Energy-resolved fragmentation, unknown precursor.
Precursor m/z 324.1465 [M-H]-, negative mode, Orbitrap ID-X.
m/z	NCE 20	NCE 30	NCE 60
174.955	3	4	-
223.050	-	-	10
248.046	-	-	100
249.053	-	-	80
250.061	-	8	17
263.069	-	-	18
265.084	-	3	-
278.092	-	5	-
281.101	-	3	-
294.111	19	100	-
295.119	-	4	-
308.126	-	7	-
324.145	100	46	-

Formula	C17H19N5O2
Smiles	NCCNc1ccc(NCCN)c2c1C(=O)c1ccncc1C2=O
Name	Pixantrone
